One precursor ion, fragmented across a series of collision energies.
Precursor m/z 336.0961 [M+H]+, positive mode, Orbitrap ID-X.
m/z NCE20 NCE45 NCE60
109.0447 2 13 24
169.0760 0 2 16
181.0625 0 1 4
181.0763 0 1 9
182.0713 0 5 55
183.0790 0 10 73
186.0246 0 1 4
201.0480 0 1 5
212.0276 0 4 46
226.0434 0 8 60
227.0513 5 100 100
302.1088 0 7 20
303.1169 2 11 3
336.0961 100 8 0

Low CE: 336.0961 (C19H15FN3S+) most intense. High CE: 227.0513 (C12H9N3S+) most intense.
- Fragment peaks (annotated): 227.0513 C12H9N3S+, 226.0434 C12H8N3S+, 212.0276 C11H6N3S+, 182.0713 C11H8N3+, 169.0760 C11H9N2+, 109.0447 C7H6F+
- Provide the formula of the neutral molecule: C19H14FN3S
- Propose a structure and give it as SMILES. Cc1cc(-c2cccnc2)c(C#N)c(SCc2cccc(F)c2)n1
